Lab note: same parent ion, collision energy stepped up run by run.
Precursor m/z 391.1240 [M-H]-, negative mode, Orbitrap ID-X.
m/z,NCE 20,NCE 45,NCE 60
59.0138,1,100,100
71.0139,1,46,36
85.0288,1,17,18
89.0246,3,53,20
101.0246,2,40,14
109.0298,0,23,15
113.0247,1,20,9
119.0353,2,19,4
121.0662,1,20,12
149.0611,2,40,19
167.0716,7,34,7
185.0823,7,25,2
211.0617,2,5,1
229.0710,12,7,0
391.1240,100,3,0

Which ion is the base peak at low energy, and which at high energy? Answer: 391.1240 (C16H23O11-) and 59.0138 (C2H3O2-), respectively.
fragments: 229.0710 C10H13O6-, 185.0823 C9H13O4-, 167.0716 C9H11O3-, 149.0611 C9H9O2-, 121.0662 C8H9O-, 119.0353 C4H7O4-, 113.0247 C5H5O3-, 109.0298 C6H5O2-
formula: C16H24O11
smiles: C1(C(=O)O)=COC(OC2OC(CO)C(O)C(O)C2O)C2C1C(O)CC2(C)O
name: Shanzhiside
reported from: Gardenia jasminoides, Barleria lupulina, Phlomoides hamosa, Castilleja integra and others
